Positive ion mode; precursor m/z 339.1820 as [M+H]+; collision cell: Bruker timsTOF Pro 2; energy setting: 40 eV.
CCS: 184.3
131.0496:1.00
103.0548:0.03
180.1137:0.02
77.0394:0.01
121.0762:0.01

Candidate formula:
C19H22N4O2
Composition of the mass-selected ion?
C19H23N4O2+
Ring/double-bond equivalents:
11
Predicted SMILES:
CN1C(=O)CC(CNCc2cc3ccccc3o2)C1c1cnn(C)c1
